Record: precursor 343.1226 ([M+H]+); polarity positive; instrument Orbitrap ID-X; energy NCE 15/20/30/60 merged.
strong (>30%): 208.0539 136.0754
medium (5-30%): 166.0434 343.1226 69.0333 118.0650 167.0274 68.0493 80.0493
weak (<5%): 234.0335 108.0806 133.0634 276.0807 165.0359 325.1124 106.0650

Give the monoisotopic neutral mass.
342.1150
Which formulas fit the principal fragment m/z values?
208.0539 C9H10N3OS+; 166.0434 C7H8N3S+; 136.0754 C8H10NO+; 118.0650 C8H8N+; 69.0333 C4H5O+
What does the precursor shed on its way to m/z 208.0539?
C8H9NO
Neutral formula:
C17H18N4O2S
Unsaturation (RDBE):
11
2D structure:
CC(=O)Nc1ccc2nc(NC(=O)CCCn3cccc3)sc2c1
